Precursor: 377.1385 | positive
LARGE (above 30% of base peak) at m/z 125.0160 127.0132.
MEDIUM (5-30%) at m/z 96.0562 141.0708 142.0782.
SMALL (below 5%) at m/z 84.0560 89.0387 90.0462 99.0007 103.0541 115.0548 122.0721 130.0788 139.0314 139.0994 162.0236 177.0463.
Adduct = [M+H]+
Candidate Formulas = C18H21ClN4O3 (+2.7 ppm), C24H21FOS (+4.0 ppm), C17H25ClO7 (+6.2 ppm); 128 CHNOPSFCl formulas within 10 ppm
Formula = C18H21ClN4O3
Precursor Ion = C18H22ClN4O3+
Fragments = 142.0782 C11H10+, 141.0708 C11H9+, 125.0160 C7H6Cl+, 115.0548 C9H7+, 96.0562 C4H6N3+
Diagnostic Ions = 125.0160 = chlorobenzyl
Smiles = Cc1nnc2n1CC(C(=O)O)N(C(=O)CC(C)Cc1ccc(Cl)cc1)C2
Instrument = Bruker timsTOF Pro 2
Collision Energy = 60 eV
Ccs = 179.1
